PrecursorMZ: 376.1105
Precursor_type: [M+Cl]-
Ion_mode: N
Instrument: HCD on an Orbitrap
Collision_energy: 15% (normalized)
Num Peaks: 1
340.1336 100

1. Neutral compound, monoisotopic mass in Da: 341.1409
2. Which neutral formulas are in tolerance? C15H23N3O4S (+0.5 ppm), C15H29ClFNS2 (-0.9 ppm), C12H24FN3O5S (-2.8 ppm), C10H18F3N7O3 (-3.6 ppm), C17H25Cl2N3 (-4.3 ppm); 28 CHNOPSFCl formulas within 5 ppm
3. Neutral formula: C15H23N3O4S
4. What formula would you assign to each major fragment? 340.1336 C15H22N3O4S-
5. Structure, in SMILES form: CC1CN(C(=O)NCc2cccc(NS(C)(=O)=O)c2)CCCO1
